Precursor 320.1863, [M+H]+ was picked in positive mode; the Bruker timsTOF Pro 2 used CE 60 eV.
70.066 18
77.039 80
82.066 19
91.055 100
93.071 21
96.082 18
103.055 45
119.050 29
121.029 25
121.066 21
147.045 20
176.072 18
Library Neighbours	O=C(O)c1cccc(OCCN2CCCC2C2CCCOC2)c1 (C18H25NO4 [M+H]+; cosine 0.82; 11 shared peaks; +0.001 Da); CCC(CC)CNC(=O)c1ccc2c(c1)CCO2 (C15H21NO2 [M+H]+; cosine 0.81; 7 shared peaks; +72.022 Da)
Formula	C18H25NO4
Fragments	103.055 C8H7+, 91.055 C7H7+, 77.039 C6H5+
Groups	carboxylic acid; tertiary amine; benzene ring
Smiles	O=C(O)c1cccc(OCCN2CCOCC(C3CCC3)C2)c1
